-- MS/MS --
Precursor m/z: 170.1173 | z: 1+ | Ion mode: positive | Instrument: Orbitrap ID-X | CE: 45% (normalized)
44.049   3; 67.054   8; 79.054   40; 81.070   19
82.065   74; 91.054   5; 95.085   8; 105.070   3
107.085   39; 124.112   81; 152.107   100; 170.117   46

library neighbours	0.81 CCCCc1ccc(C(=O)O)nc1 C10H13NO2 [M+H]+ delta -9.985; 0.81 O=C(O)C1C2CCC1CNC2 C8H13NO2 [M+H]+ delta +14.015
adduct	[M+H]+
formula	C9H15NO2
precursor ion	C9H16NO2+
neutral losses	H2O (water) to 152.107, CH2O2 (formic acid (or H2O + CO)) to 124.112
groups	carboxylic acid, secondary amine, pyrrolidine
smiles	O=C(O)C1CCC2CCNC2C1
name	octahydro-1H-indole-6-carboxylic acid
